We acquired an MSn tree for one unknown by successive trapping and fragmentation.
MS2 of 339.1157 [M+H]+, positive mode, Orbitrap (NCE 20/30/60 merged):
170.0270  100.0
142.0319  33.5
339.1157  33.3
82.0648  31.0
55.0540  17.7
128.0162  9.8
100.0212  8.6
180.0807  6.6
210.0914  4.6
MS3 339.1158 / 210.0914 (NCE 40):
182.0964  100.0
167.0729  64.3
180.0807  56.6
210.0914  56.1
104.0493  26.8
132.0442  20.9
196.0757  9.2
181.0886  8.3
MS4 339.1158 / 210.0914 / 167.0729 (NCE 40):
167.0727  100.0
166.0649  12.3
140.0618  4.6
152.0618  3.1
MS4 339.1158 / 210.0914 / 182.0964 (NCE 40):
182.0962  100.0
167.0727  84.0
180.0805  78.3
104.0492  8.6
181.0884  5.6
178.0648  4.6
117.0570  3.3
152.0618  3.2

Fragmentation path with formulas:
C19H19N2O2S+, minus C5H7NOS gives C14H12NO+, minus C2H3O gives C12H9N+
C19H19N2O2S+, minus C5H7NOS gives C14H12NO+, minus CO gives C13H12N+
Composition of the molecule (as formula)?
C19H18N2O2S
Tentative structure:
c1ccc(N(C(=O)CSc2nc(C)c(C)o2)c2ccccc2)cc1
